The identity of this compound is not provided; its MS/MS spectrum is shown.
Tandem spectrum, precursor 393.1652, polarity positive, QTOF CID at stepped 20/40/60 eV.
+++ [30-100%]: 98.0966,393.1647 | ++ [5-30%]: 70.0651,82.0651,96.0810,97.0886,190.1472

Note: [M+H]+ assumed; M = 393.1652 - 1.0073 = 392.1579 Da.
Formula: C20H25FN2O3S, +2.4 ppm, RDBE 9 (one of 130 candidates at 10 ppm).
Major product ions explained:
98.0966 C6H12N+, loss of C14H14FNO3S
97.0886 C6H11N+, loss of C14H15FNO3S
96.0810 C6H10N+, loss of C14H16FNO3S
82.0651 C5H8N+, loss of C15H18FNO3S
70.0651 C4H8N+, loss of C16H18FNO3S
Substructures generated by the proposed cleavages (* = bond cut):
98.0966 *C1CCN(C)CC1
97.0886 *C1CCN(C)CC1
96.0810 *C1CCN(C)CC1
82.0651 *C1CCN(*)CC1
All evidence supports C20H25FN2O3S with the connectivity C1CC(N(c2ccccc2)S(=O)(=O)c2ccc(OC)c(F)c2C)CCN1C.
